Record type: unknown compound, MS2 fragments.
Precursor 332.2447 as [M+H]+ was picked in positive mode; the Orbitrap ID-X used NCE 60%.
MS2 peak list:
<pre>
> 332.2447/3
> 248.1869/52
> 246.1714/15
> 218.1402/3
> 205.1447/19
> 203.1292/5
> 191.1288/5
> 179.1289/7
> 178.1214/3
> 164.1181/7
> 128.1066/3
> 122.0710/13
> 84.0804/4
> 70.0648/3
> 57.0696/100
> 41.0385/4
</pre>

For [M+H]+ the neutral molecule weighs 332.2447 - 1.0073 = 331.2374.
Entry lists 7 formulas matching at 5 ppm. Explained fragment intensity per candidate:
C18H29N5O +0.6 ppm, 100%
C15H30FN5O2 -2.8 ppm, 47%
C17H33NO5 +4.7 ppm, 47%
Under C18H29N5O, m/z 122.0710 reads as C6H8N3+; under C17H33NO5 it has no valid formula.
Most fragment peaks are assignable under C18H29N5O, so it is kept (+0.6 ppm, RDBE 7).
Which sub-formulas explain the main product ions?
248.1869 C13H22N5+, loss of C5H8O
246.1714 C13H20N5+, loss of C5H10O
205.1447 C11H17N4+, loss of C7H13NO
122.0710 C6H8N3+, loss of C12H22N2O
57.0696 C4H9+, loss of C14H21N5O; butyl cation
Top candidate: 2,2-DIMETHYL-1-{4-[6-(PIPERIDIN-1-YL)PYRIDAZIN-3-YL]PIPERAZIN-1-YL}PROPAN-1-ONE, C18H29N5O, SMILES CC(C)(C)C(=O)N1CCN(c2ccc(N3CCCCC3)nn2)CC1
